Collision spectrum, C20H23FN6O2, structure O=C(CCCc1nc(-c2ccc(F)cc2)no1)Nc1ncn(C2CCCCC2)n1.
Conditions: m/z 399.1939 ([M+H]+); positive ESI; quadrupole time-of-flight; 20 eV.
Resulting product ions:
167.1296:21 181.0723:3 191.0623:12 205.0777:14 233.0726:100 317.1162:10 399.1945:100
Ion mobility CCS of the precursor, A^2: 189.5
